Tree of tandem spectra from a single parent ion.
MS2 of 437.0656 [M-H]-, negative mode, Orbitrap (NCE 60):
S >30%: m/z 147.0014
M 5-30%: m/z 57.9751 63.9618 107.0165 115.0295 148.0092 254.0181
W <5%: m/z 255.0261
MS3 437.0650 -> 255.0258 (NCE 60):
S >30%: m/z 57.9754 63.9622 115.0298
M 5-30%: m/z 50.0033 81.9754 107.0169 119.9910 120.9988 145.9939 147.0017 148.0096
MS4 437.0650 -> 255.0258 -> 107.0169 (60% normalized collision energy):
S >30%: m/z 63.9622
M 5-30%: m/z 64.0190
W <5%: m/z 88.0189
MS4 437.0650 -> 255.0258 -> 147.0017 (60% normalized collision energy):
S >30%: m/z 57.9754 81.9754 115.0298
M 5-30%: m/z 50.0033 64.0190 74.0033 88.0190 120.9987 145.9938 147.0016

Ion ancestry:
C19H21N2O4S3- -(C9H10O2S)-> C10H11N2O2S2- -(C7H4N2S)-> C3H7O2S-
C19H21N2O4S3- -(C9H10O2S)-> C10H11N2O2S2- -(C3H8O2S)-> C7H3N2S-
Candidate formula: C19H22N2O4S3
Compound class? Benzene and substituted derivatives / Sulfanilides
Identify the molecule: 1-(2,5-DIMETHYLPHENYL)-N-[2-(PROPANE-1-SULFONYL)-1,3-BENZOTHIAZOL-6-YL]METHANESULFONAMIDE
Write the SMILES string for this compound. CCCS(=O)(=O)c1nc2ccc(NS(=O)(=O)Cc3cc(C)ccc3C)cc2s1
